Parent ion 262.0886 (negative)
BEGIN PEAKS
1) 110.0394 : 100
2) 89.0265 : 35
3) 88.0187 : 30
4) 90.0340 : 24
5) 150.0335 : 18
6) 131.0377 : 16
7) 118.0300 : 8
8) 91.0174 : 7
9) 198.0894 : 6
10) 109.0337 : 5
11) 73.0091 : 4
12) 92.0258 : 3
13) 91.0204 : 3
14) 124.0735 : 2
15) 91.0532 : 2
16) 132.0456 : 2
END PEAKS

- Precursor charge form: [M-H]-
- What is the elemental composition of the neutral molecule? C14H14FNO3
- Determine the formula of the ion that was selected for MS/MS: C14H13FNO3-
- Annotated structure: O=C(CC1C=CCC1)Nc1cc(C(=O)O)ccc1F
- Name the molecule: 3-[2-(cyclopent-2-en-1-yl)acetamido]-4-fluorobenzoic acid
- MS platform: Bruker timsTOF Pro 2
- Which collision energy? 60 eV
- Collision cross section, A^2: 175.0
